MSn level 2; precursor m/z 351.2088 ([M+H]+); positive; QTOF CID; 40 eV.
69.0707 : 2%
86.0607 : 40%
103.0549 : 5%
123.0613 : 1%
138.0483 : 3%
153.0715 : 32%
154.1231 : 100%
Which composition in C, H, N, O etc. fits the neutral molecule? C19H27FN2O3
Which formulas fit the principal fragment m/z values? 154.1231 C9H16NO+; 153.0715 C9H10FO+; 138.0483 C8H7FO+; 86.0607 C4H8NO+
State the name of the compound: 4-(cyclobutylmethyl)-N-[1-(2-fluoro-6-methoxyphenyl)ethyl]morpholine-3-carboxamide
Identify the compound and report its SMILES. COc1cccc(F)c1C(C)NC(=O)C1COCCN1CC1CCC1
